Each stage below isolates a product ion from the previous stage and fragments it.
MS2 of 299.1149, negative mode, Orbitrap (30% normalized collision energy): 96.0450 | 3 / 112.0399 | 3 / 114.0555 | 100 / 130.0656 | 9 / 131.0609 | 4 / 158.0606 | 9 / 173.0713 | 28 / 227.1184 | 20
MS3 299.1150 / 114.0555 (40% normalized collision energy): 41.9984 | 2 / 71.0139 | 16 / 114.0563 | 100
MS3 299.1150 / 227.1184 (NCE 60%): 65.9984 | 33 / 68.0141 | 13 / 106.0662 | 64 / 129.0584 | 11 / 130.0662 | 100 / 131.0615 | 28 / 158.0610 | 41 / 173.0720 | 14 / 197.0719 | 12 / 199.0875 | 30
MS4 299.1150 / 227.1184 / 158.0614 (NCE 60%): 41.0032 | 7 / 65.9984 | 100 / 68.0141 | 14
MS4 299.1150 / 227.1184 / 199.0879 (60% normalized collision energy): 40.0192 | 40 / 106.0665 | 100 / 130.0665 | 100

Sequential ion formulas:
C15H15N4O3-, minus C10H7N3O gives C5H8NO2-
Precursor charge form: [M-H]-
Empirical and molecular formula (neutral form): C15H16N4O3
Structure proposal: Cc1cccc(-n2cc(C(=O)N3CCC(C(=O)O)C3)nn2)c1
